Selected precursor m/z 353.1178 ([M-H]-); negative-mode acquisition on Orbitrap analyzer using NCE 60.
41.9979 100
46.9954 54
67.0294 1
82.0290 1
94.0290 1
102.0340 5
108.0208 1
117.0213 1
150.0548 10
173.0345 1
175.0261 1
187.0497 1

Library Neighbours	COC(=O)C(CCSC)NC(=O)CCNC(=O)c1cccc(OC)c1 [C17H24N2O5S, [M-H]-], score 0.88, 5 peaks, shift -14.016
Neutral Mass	354.1249
Candidate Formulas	C16H22N2O5S (+0.4 ppm), C16H19F5O3 (-1.0 ppm), C15H27ClO5S (-4.8 ppm); 46 CHNOPSFCl formulas within 5 ppm
Formula	C16H22N2O5S
Fragments	46.9954 CH3S-; 41.9979 CNO-
Smiles	C(=O)(OC)C(CCSC)NC(=O)CNC(=O)c1ccc(OC)cc1
